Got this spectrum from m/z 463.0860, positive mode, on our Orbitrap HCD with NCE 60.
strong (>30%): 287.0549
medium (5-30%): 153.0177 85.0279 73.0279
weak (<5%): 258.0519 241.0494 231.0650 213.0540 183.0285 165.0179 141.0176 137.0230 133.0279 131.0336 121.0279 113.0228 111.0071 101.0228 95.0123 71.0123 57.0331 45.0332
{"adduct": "[M+H]+", "formula": "C21H18O12", "smiles": "C1(O)C(C(=O)O)OC(Oc2c(-c3ccc(O)cc3)oc3cc(O)cc(O)c3c2=O)C(O)C1O", "name": "Kaempferol 3-O-glucuronide", "reported_from": "Centella asiatica, Phaseolus vulgaris and others"}
